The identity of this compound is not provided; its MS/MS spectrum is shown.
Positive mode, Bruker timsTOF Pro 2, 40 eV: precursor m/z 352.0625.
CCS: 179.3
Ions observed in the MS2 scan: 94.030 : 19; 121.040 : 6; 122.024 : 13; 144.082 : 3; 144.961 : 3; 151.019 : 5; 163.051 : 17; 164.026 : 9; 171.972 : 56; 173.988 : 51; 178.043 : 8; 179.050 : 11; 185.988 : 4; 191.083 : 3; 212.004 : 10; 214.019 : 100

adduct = [M+H]+
formula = C16H15Cl2N3O2
groups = amide, aniline nitrogen, benzene ring, pyridine, pyrrolidine, aryl chloride
smiles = O=C(NC1CCN(c2ccc(Cl)cc2Cl)C1)c1cccc(=O)[nH]1
